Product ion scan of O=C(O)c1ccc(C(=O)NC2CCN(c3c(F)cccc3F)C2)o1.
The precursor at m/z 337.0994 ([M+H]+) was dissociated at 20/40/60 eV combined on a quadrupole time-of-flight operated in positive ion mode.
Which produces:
95.013 / 0.02 | 95.030 / 0.03 | 113.021 / 0.03 | 120.025 / 0.10 | 139.003 / 0.13 | 140.031 / 0.49 | 142.047 / 0.19 | 148.031 / 0.05 | 180.063 / 0.05 | 182.078 / 0.50 | 208.062 / 0.02 | 337.100 / 1.00
